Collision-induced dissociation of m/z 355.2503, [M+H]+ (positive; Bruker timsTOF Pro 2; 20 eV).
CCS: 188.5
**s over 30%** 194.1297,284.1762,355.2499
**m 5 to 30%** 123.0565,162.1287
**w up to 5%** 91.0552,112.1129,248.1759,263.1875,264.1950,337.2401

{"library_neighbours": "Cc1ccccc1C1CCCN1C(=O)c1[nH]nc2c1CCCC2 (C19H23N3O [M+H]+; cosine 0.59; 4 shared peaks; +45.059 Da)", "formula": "C21H30N4O", "smiles": "CCn1cnc(C(=O)N2CC(C)(C)N(Cc3ccccc3)CC2(C)C)c1"}
